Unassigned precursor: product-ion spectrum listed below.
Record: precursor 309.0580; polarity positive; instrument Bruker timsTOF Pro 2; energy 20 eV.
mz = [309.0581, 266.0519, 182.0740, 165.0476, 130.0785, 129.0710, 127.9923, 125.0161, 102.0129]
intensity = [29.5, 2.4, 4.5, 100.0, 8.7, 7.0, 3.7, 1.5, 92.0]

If [M+H]+ is correct, the neutral compound is 309.0580 - 1.0073 = 308.0507 Da.
Accurate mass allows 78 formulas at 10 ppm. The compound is C13H13ClN4OS (+2.8 ppm, 9 rings plus double bonds).
Top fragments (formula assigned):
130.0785 C10H10+, loss of C3H4ClN4OS
129.0710 C10H9+, loss of C3H5ClN4OS
102.0129 C2H4N3S+, loss of C11H10ClNO
Solution: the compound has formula C13H13ClN4OS and SMILES O=C(Nc1nncs1)NC(c1ccc(Cl)cc1)C1CC1.
